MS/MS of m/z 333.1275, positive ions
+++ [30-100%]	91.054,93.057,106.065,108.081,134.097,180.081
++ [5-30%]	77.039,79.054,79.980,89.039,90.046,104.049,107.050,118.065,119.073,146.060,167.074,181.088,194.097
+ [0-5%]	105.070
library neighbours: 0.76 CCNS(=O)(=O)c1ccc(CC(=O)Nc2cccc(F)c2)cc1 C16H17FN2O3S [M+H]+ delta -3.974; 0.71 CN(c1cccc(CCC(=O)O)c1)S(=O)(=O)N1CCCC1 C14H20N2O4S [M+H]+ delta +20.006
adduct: [M+H]+
formula: C17H20N2O3S
fragments: 106.065 C7H8N+, 93.057 C6H7N+, 91.054 C7H7+
smiles: CCNS(=O)(=O)c1ccc(CC(=O)Nc2ccccc2C)cc1
name: 2-[4-(ethylsulfamoyl)phenyl]-N-(2-methylphenyl)acetamide
instrument: Bruker timsTOF Pro 2
collision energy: 60 eV
ccs: 183.6
